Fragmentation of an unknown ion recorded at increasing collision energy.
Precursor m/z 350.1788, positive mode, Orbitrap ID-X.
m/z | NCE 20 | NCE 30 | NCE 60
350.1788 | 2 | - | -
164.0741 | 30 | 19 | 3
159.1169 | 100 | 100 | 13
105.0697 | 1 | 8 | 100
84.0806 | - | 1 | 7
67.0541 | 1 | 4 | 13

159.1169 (C12H15+) dominates at low energy and 105.0697 (C8H9+) at high energy.
What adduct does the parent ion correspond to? [M+H]+. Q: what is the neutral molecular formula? C19H27NO3S. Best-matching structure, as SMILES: O=S(C)(=O)C1CCCN(C(=O)C2(c3cccc(C)c3)CCCC2)C1.
